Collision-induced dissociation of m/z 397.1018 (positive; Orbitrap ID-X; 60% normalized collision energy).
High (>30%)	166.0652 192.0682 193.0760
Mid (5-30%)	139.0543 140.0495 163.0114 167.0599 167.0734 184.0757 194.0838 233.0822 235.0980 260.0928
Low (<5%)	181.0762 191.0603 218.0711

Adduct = [M+H]+
Formula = C19H11F3N6O
Smiles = FC(F)(F)c1cc(Oc2ccc(-n3ncc4ccccc43)cc2)n2ncnc2n1
